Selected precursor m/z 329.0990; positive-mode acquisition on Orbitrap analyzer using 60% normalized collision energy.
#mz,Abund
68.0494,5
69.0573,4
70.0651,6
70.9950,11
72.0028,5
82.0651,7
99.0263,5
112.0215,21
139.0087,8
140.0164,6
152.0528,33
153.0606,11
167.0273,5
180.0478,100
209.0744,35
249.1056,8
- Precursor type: [M+H]+
- Formulas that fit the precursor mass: C14H20N2O3S2 (+0.6 ppm), C22H16OS (-1.4 ppm), C16H15F3O4 (-1.6 ppm), C9H21ClN6OS2 (+3.2 ppm); 38 CHNOPSFCl formulas within 5 ppm
- Chemical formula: C14H20N2O3S2
- Proposed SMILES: Cc1nc(CC2CC2)sc1C(=O)N1CCC(S(C)(=O)=O)C1
